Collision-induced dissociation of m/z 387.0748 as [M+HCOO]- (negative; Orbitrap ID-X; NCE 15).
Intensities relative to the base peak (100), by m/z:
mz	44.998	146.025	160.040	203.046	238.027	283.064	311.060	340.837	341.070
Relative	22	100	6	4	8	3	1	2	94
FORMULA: C18H15ClN2O3
GROUPS: ester, amide, nitrile, benzene ring, aryl chloride
SMILES: N#Cc1ccc(C(=O)OCC(=O)NCCc2ccc(Cl)cc2)cc1
